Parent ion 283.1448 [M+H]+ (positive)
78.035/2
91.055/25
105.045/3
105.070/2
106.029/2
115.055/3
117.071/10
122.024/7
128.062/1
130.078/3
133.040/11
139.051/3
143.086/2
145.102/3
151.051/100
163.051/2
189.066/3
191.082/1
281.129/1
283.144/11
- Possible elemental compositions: C17H18N2O2 (+2.5 ppm), C7H19FN8OS (-4.0 ppm), C14H22N2O2S (-9.5 ppm), C10H23FN4S2 (+9.6 ppm); 22 CHNOPSFCl formulas within 10 ppm
- Deduce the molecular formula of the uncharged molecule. C17H18N2O2
- Which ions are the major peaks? 151.051 C7H7N2O2+, 133.040 C7H5N2O+, 122.024 C6H4NO2+, 117.071 C9H9+, 91.055 C7H7+
- Diagnostic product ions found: 91.055 = benzyl/tropylium
- Can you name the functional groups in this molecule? carboxylic acid, benzene ring, pyridine, pyrrolidine
- What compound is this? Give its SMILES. O=C(O)c1ccc(N2CCC(Cc3ccccc3)C2)nc1
- MS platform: Bruker timsTOF Pro 2
- Energy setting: 40 eV
- CCS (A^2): 168.1
